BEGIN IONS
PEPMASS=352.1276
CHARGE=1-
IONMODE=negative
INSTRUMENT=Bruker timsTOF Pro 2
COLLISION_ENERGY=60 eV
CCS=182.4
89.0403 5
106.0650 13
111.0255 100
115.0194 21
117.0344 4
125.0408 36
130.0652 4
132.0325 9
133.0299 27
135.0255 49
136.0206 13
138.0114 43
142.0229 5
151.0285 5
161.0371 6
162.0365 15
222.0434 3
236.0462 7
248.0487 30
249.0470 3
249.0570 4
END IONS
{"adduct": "[M-H]-", "formula": "C17H18F3N3O2", "smiles": "CC(C)Cn1ncc(C(=O)NC2COc3cccc(F)c32)c1C(F)F"}
